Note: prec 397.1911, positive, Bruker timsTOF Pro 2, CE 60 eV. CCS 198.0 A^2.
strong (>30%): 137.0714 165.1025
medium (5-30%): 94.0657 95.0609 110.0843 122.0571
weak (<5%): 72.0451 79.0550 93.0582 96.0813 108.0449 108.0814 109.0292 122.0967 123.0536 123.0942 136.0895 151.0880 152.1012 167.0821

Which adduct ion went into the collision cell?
[M+H]+
Formula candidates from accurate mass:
C18H28N4O4S (+1.8 ppm), C17H30ClFN2O5 (+2.8 ppm), C14H30ClN6O3P (+8.3 ppm); 91 CHNOPSFCl formulas within 10 ppm
Molecular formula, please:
C18H28N4O4S
Functional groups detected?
amide, sulfone, pyrazole
Can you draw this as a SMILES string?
CCn1nc(C(C)C)cc1C(=O)N1CC2(C1)C(C(=O)N(C)C)CCS2(=O)=O
